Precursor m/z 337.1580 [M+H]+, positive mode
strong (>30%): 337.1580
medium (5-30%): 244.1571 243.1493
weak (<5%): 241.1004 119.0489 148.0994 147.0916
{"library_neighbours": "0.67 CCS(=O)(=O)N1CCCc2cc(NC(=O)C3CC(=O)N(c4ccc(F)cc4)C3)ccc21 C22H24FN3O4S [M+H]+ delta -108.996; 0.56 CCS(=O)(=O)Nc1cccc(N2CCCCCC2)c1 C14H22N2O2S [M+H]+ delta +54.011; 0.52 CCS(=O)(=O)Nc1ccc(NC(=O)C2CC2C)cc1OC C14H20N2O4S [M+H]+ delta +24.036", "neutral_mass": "336.1508", "candidate_formulas": "C17H24N2O3S (-0.1 ppm), C15H26FO5P (+1.6 ppm), C19H25ClO3 (+4.5 ppm); 24 CHNOPSFCl formulas within 5 ppm", "formula": "C17H24N2O3S", "smiles": "CCS(=O)(=O)N1CCCc2ccc(NC(=O)C3CCCC3)cc21", "instrument": "Orbitrap ID-X", "collision_energy": "NCE 20"}
